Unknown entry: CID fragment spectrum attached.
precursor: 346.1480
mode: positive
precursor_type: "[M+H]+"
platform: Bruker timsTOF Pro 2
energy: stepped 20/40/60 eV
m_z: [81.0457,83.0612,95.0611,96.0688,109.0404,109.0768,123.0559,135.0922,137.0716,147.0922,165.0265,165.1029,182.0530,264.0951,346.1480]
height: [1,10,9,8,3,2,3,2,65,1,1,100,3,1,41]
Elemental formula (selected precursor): C17H18F2N5O+. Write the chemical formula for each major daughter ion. 182.0530 C8H6F2N3+, 165.1029 C9H13N2O+, 137.0716 C7H9N2O+, 123.0559 C6H7N2O+, 83.0612 C4H7N2+. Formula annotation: C17H17F2N5O. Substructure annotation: aniline nitrogen, benzene ring, imidazole, pyrimidine, aryl fluoride. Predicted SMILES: Cn1ccnc1C1OCCCC1Nc1ncnc2cc(F)c(F)cc12.
